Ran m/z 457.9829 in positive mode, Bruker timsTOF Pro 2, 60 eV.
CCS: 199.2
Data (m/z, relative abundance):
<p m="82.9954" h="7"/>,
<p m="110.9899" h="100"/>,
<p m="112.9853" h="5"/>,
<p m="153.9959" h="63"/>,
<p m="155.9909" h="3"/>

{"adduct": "[M+H]+", "formula": "C16H16BrN3O4S2", "smiles": "NC(=O)c1ccc(C(=O)N2CCN(S(=O)(=O)c3cccc(Br)c3)CC2)s1"}
